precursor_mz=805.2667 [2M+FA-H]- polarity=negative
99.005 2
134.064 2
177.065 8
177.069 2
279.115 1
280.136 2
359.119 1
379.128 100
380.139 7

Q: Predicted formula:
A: C19H19F3N2O3
Q: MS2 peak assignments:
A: 379.128 C19H18F3N2O3-
Q: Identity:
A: 4-acetamido-N-({4-[(2,2,2-trifluoroethoxy)methyl]phenyl}methyl)benzamide
Q: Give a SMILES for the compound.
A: FC(F)(F)COCc1ccc(CNC(=O)c2ccc(NC(C)=O)cc2)cc1
Q: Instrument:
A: Bruker timsTOF Pro 2
Q: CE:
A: 60 eV
Q: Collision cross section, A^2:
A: 267.1
